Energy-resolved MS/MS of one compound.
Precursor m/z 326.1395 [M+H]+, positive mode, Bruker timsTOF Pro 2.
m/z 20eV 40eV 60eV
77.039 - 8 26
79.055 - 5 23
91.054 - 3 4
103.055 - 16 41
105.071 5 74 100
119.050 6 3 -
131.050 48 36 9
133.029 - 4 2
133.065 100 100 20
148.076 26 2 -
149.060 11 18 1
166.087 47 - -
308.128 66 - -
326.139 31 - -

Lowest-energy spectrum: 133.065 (C9H9O+) on top. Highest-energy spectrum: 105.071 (C8H9+) on top.
Peak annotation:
308.128 C19H18NO3+; 166.087 C9H12NO2+; 149.060 C9H9O2+; 148.076 C9H10NO+; 133.065 C9H9O+; 131.050 C9H7O+; 105.071 C8H9+; 103.055 C8H7+
Assigned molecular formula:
C19H19NO4
In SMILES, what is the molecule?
O=C(O)c1ccc(CCNC(=O)C2CCOc3ccccc32)cc1
